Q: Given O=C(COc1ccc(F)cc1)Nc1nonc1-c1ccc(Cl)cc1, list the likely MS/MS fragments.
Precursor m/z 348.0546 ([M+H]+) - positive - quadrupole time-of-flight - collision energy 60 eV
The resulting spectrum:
74.0151 ... 97
75.0227 ... 295 "C6H3+"
77.0386 ... 124 "C6H5+"
95.0292 ... 999 "C6H4F+"
97.0448 ... 192 "C6H6F+"
100.0178 ... 45 "C7H2N+"
102.0341 ... 61 "C7H4N+"
102.0459 ... 47
110.9999 ... 321 "C6H4Cl+"
123.0352 ... 43
125.0399 ... 68 "C7H6FO+"
137.0030 ... 180
137.0161 ... 60
142.0528 ... 37
151.0190 ... 66 "C8H4FO2+"
156.0557 ... 56 "C9H6N3+"
190.0172 ... 175 "C9H5ClN3+"
Ion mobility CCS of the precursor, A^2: 175.8
